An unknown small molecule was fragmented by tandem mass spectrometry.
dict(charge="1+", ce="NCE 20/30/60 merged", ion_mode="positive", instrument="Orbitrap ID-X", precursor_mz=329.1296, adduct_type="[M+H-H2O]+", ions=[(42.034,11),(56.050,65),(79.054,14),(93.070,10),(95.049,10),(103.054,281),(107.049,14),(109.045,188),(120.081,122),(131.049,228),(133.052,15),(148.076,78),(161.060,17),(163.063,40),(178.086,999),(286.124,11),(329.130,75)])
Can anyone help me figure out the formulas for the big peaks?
178.086 C10H12NO2+; 131.049 C9H7O+; 120.081 C8H10N+; 109.045 C7H6F+; 103.054 C8H7+
Interpret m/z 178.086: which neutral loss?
C8H6FNO
What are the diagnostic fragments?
109.045 = fluorobenzyl
Predicted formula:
C18H19FN2O4
Structure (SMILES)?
CC(O)(CNC(=O)NCc1ccc(F)cc1)c1ccc2c(c1)OCO2
